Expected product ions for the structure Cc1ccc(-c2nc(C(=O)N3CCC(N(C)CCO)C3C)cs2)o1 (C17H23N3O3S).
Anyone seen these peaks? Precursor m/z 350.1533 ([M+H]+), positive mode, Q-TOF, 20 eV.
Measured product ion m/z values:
m/z (Th) = 350.154, 322.123, 275.085, 257.075, 221.038, 192.012, 142.123
relative abundance = 47, 4, 100, 2, 2, 38, 9
ion = C17H24N3O3S+, C15H20N3O3S+, C14H15N2O2S+, C14H13N2OS+, C10H9N2O2S+, C9H6NO2S+, C8H16NO+
CCS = 190.2
